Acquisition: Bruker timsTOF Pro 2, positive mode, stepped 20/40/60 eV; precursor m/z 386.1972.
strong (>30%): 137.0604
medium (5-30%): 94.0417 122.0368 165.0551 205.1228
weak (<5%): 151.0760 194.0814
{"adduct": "[M+H]+", "formula": "C22H27NO5", "fragments": "205.1228 C13H17O2+; 165.0551 C9H9O3+; 137.0604 C8H9O2+; 122.0368 C7H6O2+; 94.0417 C6H6O+", "smiles": "COc1cc(OC)cc(C(=O)NCc2ccc(OC3CCCC3)c(OC)c2)c1"}
